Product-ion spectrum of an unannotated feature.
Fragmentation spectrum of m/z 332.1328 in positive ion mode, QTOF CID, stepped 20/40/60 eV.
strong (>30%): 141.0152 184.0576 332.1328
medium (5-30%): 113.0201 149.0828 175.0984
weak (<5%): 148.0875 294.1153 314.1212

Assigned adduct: [M+H]+. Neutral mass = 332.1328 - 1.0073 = 331.1255 Da.
Formula: C16H15F2N5O, +3.2 ppm, RDBE 11 (one of 50 candidates at 10 ppm).
Fragment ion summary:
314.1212 C16H14F2N5+, loss of water (H2O)
184.0576 C9H8F2NO+, loss of C7H8N4
175.0984 C9H11N4+, loss of C7H5F2NO
141.0152 C7H3F2O+, loss of C9H13N5
113.0201 C6H3F2+, loss of C10H13N5O
Result: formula C16H15F2N5O, SMILES Cc1nnc(NCCNC(=O)c2ccc(F)cc2F)c(C#N)c1C
